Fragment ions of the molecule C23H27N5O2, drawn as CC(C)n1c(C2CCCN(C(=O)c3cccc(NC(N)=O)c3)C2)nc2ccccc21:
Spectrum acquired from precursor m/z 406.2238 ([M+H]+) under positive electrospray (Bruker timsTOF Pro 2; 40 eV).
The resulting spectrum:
> 30 %	146.0244 [C8H4NO2+]	163.0511 [C8H7N2O2+]	185.1081 [C12H13N2+]
5–30 %	120.0451 [C7H6NO+]	321.1711 [C19H21N4O+]	347.1503 [C20H19N4O2+]	364.1771 [C20H22N5O2+]	389.1970 [C23H25N4O2+]	406.2245 [C23H28N5O2+]
≤ 5 %	135.0558 [C7H7N2O+]	363.2180 [C22H27N4O+]
